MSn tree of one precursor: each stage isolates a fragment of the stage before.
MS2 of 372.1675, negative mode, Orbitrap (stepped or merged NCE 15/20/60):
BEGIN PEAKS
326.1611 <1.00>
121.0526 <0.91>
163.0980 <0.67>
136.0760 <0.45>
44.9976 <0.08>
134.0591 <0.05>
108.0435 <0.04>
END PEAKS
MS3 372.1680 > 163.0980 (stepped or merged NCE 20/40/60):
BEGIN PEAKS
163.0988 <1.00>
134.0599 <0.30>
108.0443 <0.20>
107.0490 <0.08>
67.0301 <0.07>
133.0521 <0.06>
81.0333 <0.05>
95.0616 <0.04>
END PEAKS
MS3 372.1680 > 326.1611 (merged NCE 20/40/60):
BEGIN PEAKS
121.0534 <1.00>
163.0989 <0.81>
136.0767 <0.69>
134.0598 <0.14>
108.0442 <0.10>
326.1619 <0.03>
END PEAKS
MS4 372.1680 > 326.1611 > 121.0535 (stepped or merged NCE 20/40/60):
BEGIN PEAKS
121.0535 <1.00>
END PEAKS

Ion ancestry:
C18H22N5O4- -(CH2O2)-> C17H20N5O2- -(C10H13N4O)-> C7H7NO-
- which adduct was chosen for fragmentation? [M+HCOO]-
- Proposed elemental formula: C17H21N5O2
- Suggested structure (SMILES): COc1ccc(C)cc1NC(=O)Nc1cnc(N2CCCC2)nc1
